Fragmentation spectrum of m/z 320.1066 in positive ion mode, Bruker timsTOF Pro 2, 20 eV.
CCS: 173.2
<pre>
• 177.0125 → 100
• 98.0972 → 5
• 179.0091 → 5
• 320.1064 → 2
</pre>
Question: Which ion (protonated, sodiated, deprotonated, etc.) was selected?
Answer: [M+H]+
Question: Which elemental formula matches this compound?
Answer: C15H17N3O3S
Question: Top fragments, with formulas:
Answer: 177.0125 C8H5N2OS+, 98.0972 C6H12N+
Question: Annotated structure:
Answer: CC1CCN(C(=O)c2ccc(-c3cc[nH]n3)s2)C(C(=O)O)C1
Question: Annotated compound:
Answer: 4-methyl-1-[5-(1H-pyrazol-3-yl)thiophene-2-carbonyl]piperidine-2-carboxylic acid
